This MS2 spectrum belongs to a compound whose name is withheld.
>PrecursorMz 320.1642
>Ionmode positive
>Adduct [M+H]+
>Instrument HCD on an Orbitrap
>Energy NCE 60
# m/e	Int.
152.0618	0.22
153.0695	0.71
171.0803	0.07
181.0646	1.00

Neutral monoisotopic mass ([M+H]+): 320.1642 - 1.0073 = 319.1569 Da
There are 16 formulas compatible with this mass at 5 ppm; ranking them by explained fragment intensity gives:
C11H19F2N7O2 +0.3 ppm, 100%
C21H21NO2 -1.0 ppm, 100%
C16H22ClN5 +1.7 ppm, 100%
C14H18FN7O +3.9 ppm, 100%
Explained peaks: C21H21NO2 ties C16H22ClN5. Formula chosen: C21H21NO2 (-1.0 ppm, RDBE 12).
MS2 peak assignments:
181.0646 C13H9O+, loss of C8H13NO
153.0695 C12H9+, loss of C9H13NO2
152.0618 C12H8+, loss of C9H14NO2
What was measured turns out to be c1cc(-c2ccccc2)ccc1C(=O)N1CC2CC3CC2C1C3O, i.e. C21H21NO2.
